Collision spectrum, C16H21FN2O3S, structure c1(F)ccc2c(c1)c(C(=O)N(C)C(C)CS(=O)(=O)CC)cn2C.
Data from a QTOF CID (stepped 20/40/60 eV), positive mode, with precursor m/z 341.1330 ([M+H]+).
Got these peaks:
| 101.0394 | 3 |
| 121.0457 | 2 |
| 128.0503 | 3 |
| 148.0567 | 13 | = C9H7FN+
| 176.0517 | 100 | = C10H7FNO+
CCS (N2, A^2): 175.8
